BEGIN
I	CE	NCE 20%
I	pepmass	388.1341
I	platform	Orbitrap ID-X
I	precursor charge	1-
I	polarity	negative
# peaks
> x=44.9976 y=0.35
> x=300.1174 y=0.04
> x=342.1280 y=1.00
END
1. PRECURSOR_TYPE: [M+HCOO]-
2. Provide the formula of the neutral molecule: C18H21N3O2S
3. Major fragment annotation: 342.1280 C18H20N3O2S-; 300.1174 C16H18N3OS-
4. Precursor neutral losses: CH2O2 (formic acid from the adduct) to 342.1280
5. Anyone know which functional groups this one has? amide, pyridine, piperidine, thiophene
6. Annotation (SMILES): CC(=O)N1CCC(C(=O)NCc2ccnc(-c3cccs3)c2)CC1
